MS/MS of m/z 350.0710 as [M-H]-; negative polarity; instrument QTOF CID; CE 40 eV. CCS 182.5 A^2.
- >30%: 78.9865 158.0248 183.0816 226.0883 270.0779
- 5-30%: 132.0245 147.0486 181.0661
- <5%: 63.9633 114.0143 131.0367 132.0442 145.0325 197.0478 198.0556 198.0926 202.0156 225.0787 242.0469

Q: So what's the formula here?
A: C16H17NO6S
Q: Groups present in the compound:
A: carboxylic acid; amide; benzene ring; furan
Q: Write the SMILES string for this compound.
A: CS(=O)(=O)C1(C(=O)Nc2ccc3oc(C(=O)O)cc3c2)CCCC1
